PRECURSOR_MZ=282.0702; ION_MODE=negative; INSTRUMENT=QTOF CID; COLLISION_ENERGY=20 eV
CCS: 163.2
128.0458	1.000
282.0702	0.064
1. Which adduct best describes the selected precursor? [M-H]-
2. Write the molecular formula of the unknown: C12H11F2N3O3
3. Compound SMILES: c1(F)ccc(F)c(CC(=O)N(C)Cc2noc(O)n2)c1
